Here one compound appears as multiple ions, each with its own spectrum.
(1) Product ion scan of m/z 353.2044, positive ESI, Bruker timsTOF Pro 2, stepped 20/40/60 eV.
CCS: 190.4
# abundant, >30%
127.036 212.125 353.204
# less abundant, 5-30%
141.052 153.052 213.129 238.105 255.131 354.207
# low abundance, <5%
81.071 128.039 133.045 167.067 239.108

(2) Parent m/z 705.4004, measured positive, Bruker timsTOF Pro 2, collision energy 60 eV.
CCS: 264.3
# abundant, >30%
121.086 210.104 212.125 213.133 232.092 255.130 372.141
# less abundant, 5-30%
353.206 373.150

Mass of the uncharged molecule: 352.1971 from 353.2044 as [M+H]+, 352.1966 from 705.4004 as [2M+H]+.
Top-ranked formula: C19H26F2N2O2
MS2 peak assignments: from the [2M+H]+ precursor, 255.130 C13H17F2N2O+; 212.125 C12H16F2N+
2D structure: O=C(NC1CCC(O)CC1)N1CCC(Cc2c(F)cccc2F)CC1
